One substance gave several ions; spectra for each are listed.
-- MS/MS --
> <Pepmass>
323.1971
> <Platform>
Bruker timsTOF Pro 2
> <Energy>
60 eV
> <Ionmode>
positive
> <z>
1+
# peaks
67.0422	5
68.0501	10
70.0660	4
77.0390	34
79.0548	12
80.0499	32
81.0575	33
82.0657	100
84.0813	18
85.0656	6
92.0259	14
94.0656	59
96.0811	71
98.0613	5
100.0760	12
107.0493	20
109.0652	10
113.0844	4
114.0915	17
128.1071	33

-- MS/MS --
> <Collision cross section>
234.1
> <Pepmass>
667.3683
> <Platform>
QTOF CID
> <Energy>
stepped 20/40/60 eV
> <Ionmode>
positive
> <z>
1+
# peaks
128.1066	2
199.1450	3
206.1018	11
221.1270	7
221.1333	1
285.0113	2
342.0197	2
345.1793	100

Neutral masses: 322.1898 from 323.1971 as [M+H]+; 322.1895 from 667.3683 as [2M+Na]+.
formula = C17H26N2O4
fragments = from the [M+H]+ precursor, 96.0811 C6H10N+, 94.0656 C6H8N+, 82.0657 C5H8N+, 81.0575 C5H7N+, 77.0390 C6H5+
smiles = COc1cccc(OCC(=O)N(C)CC2CC(OC)CN2C)c1
